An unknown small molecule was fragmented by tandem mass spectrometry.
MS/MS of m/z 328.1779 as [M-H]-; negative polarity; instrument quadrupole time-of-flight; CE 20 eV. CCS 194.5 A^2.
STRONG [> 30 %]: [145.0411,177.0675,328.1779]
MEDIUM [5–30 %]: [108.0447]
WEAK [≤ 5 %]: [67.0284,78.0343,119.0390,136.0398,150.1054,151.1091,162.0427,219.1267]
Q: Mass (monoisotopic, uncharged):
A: 329.1852
Q: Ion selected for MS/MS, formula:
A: C17H22N5O2-
Q: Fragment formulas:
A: 177.0675 C9H9N2O2-; 145.0411 C8H5N2O-; 108.0447 C6H6NO-
Q: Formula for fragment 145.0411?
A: C8H5N2O-
Q: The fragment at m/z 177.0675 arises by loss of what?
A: C8H13N3
Q: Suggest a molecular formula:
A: C17H23N5O2
Q: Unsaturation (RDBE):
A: 9
Q: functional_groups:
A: methoxy; urea; pyridine; piperidine; imidazole
Q: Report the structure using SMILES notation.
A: COc1cnccc1C(C)NC(=O)N1CCC(n2ccnc2)CC1
Q: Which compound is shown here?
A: 4-(1H-imidazol-1-yl)-N-[1-(3-methoxypyridin-4-yl)ethyl]piperidine-1-carboxamide
